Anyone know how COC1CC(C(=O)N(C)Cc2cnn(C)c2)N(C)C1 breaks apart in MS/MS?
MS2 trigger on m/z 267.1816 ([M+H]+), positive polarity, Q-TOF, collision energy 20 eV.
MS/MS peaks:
82.0658 141 C5H8N+
95.0609 962 C5H7N2+
112.0763 54 C6H10NO+
114.0921 999 C6H12NO+
171.1136 233 C8H15N2O2+
267.1822 189 C13H23N4O2+
Ion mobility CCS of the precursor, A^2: 161.6
